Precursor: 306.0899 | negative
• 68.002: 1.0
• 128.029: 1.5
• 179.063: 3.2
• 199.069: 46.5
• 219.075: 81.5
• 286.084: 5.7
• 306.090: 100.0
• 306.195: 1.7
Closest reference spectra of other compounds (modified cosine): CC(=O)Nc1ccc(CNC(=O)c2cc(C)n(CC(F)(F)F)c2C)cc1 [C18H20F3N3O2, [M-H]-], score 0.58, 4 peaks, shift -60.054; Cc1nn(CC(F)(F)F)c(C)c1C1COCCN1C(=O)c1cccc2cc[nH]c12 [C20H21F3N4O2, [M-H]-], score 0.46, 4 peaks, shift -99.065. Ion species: [M-H]-. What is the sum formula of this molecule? C12H16F3N3OS. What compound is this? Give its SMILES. CCc1nnc(NC(=O)C2CCCC(C(F)(F)F)C2)s1. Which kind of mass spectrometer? Bruker timsTOF Pro 2. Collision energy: 20/40/60 eV combined. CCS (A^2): 168.7.
